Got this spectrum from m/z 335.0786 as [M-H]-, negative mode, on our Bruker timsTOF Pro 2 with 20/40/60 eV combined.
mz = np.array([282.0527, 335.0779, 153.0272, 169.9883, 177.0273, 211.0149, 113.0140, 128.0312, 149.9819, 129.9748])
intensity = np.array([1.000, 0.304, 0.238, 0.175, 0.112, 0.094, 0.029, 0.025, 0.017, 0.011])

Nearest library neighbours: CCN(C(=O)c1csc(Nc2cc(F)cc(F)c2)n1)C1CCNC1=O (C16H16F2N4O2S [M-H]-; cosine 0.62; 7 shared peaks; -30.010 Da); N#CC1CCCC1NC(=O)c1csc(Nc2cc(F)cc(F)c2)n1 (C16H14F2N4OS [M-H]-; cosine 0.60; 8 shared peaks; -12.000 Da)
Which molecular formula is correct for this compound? C15H14F2N4OS
Present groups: amide, aniline nitrogen, nitrile, benzene ring, thiazole, aryl fluoride
Output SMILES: CCN(CCC#N)C(=O)c1csc(Nc2cc(F)cc(F)c2)n1
